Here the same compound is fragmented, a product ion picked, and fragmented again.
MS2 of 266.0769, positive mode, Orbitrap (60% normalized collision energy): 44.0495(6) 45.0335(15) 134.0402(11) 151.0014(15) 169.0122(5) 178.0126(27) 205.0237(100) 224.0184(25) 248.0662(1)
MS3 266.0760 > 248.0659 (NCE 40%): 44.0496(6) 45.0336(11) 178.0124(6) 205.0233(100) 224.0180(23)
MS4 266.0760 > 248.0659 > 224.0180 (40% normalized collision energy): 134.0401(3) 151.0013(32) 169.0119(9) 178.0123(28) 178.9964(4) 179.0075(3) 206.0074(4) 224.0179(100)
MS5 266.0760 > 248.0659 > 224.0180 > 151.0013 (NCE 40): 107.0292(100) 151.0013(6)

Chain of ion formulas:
C12H13FN3OS+ -(H2O)-> C12H11FN3S+
adduct	[M+H]+
formula	C12H12FN3OS
class	Azoles / Thiazoles
name	N-(2-Aminoethyl)-5-(3-fluorophenyl)-1,3-thiazole-4-carboxamide
smiles	n1csc(-c2cccc(F)c2)c1C(=O)NCCN
